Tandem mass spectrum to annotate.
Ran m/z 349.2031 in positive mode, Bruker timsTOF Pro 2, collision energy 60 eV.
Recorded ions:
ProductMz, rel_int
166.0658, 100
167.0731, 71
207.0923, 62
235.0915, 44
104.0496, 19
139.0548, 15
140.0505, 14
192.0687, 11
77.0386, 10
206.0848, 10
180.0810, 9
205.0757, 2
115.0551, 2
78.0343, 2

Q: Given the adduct [M+H]+, what is the neutral mass? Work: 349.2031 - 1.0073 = 348.1958 Da.
Note: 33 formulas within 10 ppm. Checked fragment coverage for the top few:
C21H24N4O +2.3 ppm, 88%
C11H25FN10S -2.9 ppm, 57%
C11H22F2N10O +3.5 ppm, 74%
C14H21FN10 +6.8 ppm, 71%
Formula C21H24N4O matches the most product ion signal (+2.3 ppm, 12 rings plus double bonds).
Subformula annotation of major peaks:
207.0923 C14H11N2+, loss of C7H14N2O
206.0848 C14H10N2+, loss of C7H15N2O
192.0687 C13H8N2+, loss of C8H17N2O
104.0496 C7H6N+, loss of C14H19N3O
77.0386 C6H5+, loss of C15H20N4O; phenyl
We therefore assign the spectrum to Cc1nc2cc(C(=O)N3CCCC(N)C3C)ccc2n1-c1ccccc1, a compound of formula C21H24N4O.
